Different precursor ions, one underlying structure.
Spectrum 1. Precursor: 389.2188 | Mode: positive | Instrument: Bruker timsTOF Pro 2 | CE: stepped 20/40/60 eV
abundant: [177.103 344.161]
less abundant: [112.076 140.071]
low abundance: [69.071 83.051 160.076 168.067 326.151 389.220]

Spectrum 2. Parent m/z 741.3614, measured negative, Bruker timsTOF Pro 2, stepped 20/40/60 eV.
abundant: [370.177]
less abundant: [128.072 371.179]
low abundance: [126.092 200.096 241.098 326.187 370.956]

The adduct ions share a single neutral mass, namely 371.1850 from 389.2188 as [M+NH4]+, 371.1843 from 741.3614 as [2M-H]-.
Question: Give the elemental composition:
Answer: C20H25N3O4
Question: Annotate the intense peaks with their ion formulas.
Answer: from the [M+NH4]+ precursor, 344.161 C18H22N3O4+, 326.151 C18H20N3O3+, 168.067 C8H10NO3+, 140.071 C7H10NO2+, 112.076 C6H10NO+
Question: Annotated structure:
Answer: N1(C(=O)CCc2nc(-c3ccc(C(C)C)cc3)no2)CCCCC1C(=O)O
